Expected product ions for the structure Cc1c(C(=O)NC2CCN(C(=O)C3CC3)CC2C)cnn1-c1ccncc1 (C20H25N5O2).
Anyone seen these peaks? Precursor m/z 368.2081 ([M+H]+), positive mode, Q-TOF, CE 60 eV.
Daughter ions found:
79.042=6
95.061=3
98.097=4
104.050=3
109.040=3
117.045=3
117.058=2
119.061=7
121.041=9
130.066=6
131.061=10
134.072=3
145.040=44
157.064=4
158.072=6
159.080=5
186.067=100
203.094=10
CCS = 199.5
